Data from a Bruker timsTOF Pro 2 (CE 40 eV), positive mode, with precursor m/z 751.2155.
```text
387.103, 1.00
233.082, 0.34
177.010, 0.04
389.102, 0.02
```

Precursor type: [2M+Na]+. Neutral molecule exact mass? 364.1125. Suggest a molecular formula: C17H21ClN4OS. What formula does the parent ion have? C34H42Cl2N8NaO2S2+. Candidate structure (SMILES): C1CCC(NC(=O)NCc2ncc(C)s2)CN1c1ccccc1Cl. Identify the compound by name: 1-[1-(2-chlorophenyl)piperidin-3-yl]-3-[(5-methyl-1,3-thiazol-2-yl)methyl]urea.
